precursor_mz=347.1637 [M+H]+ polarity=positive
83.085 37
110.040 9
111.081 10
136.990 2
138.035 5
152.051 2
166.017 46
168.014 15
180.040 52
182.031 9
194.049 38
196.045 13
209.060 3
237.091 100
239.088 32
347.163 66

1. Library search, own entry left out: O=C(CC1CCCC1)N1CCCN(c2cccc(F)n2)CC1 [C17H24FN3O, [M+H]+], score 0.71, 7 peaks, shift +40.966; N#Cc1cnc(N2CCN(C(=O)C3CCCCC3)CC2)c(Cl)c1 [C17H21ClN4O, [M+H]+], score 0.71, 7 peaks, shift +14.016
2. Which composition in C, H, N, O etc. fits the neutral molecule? C18H23ClN4O
3. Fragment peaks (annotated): 237.091 C11H14ClN4+, 194.049 C9H9ClN3+, 166.017 C7H5ClN3+, 111.081 C7H11O+, 83.085 C6H11+
4. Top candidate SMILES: N#Cc1cnc(N2CCCN(C(=O)CC3CCCC3)CC2)c(Cl)c1
5. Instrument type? Bruker timsTOF Pro 2
6. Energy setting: stepped 20/40/60 eV
7. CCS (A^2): 180.7
